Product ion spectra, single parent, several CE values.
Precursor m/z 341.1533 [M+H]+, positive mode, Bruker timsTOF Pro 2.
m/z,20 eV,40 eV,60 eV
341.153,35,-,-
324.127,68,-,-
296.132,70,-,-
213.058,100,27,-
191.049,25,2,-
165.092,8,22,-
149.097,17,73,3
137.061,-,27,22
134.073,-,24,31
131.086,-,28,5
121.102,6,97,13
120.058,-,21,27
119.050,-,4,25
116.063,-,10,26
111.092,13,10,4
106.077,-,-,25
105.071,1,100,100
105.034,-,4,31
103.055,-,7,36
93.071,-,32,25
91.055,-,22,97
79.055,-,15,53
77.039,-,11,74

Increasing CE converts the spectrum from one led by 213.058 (C10H13O3S+) to one led by 105.071 (C8H9+).
Question: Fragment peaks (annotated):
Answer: 324.127 C16H22NO4S+, 296.132 C15H22NO3S+, 213.058 C10H13O3S+, 149.097 C10H13O+, 134.073 C9H10O+, 131.086 C10H11+, 121.102 C9H13+, 120.058 C8H8O+
Question: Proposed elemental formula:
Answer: C16H24N2O4S
Question: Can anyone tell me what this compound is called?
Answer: 1-(4-ethoxy-2,3-dimethylbenzenesulfonyl)piperidine-4-carboxamide
Question: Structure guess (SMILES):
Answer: CCOc1ccc(S(=O)(=O)N2CCC(C(N)=O)CC2)c(C)c1C
